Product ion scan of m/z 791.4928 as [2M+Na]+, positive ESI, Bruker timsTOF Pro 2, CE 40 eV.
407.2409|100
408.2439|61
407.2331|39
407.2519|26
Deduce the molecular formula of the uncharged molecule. C22H32N4O2
